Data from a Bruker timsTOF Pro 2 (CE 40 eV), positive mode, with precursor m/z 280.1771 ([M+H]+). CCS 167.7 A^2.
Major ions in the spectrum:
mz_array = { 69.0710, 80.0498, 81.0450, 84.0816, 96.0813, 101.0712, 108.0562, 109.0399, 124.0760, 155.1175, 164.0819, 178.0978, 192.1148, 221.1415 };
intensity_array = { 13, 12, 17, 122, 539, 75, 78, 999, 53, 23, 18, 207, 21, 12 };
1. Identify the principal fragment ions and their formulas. 178.0978 C9H12N3O+; 109.0399 C5H5N2O+; 96.0813 C6H10N+
2. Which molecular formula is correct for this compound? C13H21N5O2
3. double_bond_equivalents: 6
4. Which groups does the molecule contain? amide, tertiary amine, piperidine, imidazole
5. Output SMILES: CNC(=O)CN1CCC(NC(=O)c2cn(C)cn2)CC1
